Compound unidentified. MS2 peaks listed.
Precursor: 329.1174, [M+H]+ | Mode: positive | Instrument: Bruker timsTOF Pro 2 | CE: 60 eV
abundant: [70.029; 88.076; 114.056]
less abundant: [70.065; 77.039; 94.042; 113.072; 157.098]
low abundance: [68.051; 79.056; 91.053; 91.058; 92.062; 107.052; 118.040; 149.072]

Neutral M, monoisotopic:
328.1093
Q: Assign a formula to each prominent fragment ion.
157.098 C7H13N2O2+; 114.056 C5H8NO2+; 113.072 C5H9N2O+; 94.042 C6H6O+; 88.076 C4H10NO+; 77.039 C6H5+; 70.065 C4H8N+; 70.029 C3H4NO+
The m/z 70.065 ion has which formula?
C4H8N+
Informative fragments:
77.039 = phenyl
Molecular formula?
C14H20N2O5S
Anyone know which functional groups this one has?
urea; benzene ring; morpholine
Molecular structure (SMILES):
CS(=O)(=O)c1ccc(OCCNC(=O)N2CCOCC2)cc1
